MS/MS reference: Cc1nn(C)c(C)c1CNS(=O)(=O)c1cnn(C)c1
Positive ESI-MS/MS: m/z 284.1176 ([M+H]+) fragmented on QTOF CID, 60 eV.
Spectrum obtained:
mz:123.093; int:100
mz:111.093; int:52
mz:82.065; int:43
mz:80.050; int:39
mz:97.077; int:38
mz:94.066; int:28
mz:107.061; int:23
mz:96.081; int:22
mz:121.077; int:20
mz:124.087; int:19
mz:145.008; int:17
mz:83.061; int:16
mz:82.053; int:12
mz:138.104; int:12
mz:81.045; int:12
mz:67.042; int:7
mz:70.066; int:6
mz:97.040; int:6
mz:96.069; int:5
mz:95.062; int:5
CCS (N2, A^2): 163.2
